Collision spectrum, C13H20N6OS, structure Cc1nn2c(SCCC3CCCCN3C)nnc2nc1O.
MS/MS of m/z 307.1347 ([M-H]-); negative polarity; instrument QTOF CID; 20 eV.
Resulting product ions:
266.1075 [100]  307.1344 [88]  181.0060 [32]  182.0142 [11]  140.9867 [7]  139.9792 [4]
Collision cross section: 236.8
